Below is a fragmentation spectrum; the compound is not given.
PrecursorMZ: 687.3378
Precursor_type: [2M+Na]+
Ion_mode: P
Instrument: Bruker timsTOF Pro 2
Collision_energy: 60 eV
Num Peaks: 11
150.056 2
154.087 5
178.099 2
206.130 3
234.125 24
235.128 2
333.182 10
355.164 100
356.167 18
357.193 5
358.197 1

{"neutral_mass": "332.1736", "precursor_ion": "C36H48N4NaO8+", "fragments": "355.164 C18H24N2NaO4+, 154.087 C8H12NO2+", "formula": "C18H24N2O4", "rdbe": "8", "groups": "urea, benzene ring", "smiles": "O=C(NCCC1COc2ccccc2O1)N1CC2(CCOCC2)C1"}
